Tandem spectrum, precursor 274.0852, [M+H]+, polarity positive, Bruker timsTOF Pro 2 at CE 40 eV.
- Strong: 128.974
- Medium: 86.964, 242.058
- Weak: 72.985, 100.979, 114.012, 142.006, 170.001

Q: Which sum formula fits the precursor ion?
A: C12H17ClNO4+
Q: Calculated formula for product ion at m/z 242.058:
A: C11H13ClNO3+
Q: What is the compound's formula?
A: C12H16ClNO4
Q: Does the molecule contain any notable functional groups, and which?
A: amide; methoxy; pyrrolidine; furan; aryl chloride
Q: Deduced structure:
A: COCC1CC(OC)CN1C(=O)c1ccoc1Cl
